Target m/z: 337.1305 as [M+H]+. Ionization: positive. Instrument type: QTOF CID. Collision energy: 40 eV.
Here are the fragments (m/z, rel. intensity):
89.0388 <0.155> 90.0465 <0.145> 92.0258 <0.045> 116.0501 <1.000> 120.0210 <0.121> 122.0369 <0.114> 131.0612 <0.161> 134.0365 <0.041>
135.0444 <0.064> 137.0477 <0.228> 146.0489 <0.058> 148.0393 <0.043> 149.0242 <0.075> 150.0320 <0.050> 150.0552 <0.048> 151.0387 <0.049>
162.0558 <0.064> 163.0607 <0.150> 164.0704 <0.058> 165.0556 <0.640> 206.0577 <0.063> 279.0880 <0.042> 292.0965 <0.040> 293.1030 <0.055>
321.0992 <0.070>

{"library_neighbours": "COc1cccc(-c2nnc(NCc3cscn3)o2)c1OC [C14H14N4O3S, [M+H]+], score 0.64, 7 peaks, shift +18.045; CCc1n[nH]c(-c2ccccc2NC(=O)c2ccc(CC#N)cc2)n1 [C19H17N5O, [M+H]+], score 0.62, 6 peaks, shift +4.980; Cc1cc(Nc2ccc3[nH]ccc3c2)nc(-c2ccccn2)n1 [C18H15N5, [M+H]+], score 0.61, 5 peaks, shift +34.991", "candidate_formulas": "C11H22F2O9 (+0.1 ppm), C18H16N4O3 (+2.9 ppm), C10H20F4N4O2S (-3.2 ppm), C13H22FN2O5P (-5.4 ppm); 66 CHNOPSFCl formulas within 10 ppm", "formula": "C18H16N4O3", "smiles": "COc1cccc(-c2nnc(NCc3cccc(C#N)c3)o2)c1OC"}
